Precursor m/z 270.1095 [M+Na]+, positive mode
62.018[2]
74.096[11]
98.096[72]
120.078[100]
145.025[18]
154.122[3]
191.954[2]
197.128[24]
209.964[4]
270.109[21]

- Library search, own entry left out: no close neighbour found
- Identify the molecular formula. C14H17NO3
- What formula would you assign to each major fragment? 120.078 C6H11NNa+, 98.096 C6H12N+
- Any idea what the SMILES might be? CC1(C(=O)O)CCCCN1C(=O)c1ccccc1
- MS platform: Orbitrap ID-X
- Energy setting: 20% (normalized)
